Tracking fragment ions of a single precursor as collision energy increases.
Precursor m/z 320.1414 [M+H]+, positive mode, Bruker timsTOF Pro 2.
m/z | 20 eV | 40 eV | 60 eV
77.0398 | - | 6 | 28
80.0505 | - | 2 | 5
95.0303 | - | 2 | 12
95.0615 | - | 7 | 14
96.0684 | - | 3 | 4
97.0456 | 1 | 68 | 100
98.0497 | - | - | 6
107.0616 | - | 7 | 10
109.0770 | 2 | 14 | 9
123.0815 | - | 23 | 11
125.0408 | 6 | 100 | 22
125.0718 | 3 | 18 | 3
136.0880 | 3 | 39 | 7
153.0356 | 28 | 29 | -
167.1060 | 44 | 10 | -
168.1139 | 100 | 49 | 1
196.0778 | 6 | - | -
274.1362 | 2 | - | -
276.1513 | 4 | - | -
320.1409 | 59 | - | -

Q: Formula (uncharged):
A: C16H18FN3O3
Q: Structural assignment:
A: Cn1cc(C2CN(C(C(=O)O)c3ccc(F)cc3)CCO2)cn1
